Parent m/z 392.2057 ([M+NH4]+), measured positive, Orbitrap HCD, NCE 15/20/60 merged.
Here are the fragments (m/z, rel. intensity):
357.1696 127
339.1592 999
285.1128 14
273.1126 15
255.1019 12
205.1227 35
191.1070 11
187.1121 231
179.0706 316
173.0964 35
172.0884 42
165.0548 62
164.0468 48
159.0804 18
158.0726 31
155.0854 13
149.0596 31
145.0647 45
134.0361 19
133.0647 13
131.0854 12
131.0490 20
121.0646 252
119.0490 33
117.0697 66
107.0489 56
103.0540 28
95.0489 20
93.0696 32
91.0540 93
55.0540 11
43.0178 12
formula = C21H26O6
smiles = COc1cc(CCc2ccc(OCC(O)C(C)(C)O)cc2)cc2c1OCO2
